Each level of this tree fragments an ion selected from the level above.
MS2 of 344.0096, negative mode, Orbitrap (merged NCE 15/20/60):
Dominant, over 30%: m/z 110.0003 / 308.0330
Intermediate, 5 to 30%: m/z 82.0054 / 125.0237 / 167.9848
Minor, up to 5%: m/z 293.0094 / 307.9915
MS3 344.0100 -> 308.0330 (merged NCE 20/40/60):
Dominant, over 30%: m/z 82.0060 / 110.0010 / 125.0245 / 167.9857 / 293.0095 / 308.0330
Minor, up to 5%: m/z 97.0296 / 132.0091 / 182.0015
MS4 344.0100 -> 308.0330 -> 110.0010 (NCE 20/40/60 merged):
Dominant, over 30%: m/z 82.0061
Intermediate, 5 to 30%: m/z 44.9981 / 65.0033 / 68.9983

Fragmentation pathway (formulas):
C14H12Cl2NO5- -(ClH)-> C14H11ClNO5-
Question: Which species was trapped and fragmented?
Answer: [M+Cl]-
Question: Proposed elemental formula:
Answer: C14H12ClNO5
Question: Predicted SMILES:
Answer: COc1ccc(NC(=O)c2cc(=O)c(OC)co2)cc1Cl
